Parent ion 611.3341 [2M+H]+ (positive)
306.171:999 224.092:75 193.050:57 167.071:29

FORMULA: C17H23NO4
PRECURSOR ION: C34H47N2O8+
FRAGMENTS: 306.171 C17H24NO4+; 224.092 C11H14NO4+; 193.050 C10H9O4+
SMILES: c1(OC)cc(C(=O)N(C)C2CCCCC2)cc2c1OCCO2
INSTRUMENT: Bruker timsTOF Pro 2
COLLISION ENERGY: 40 eV
CCS: 246.2
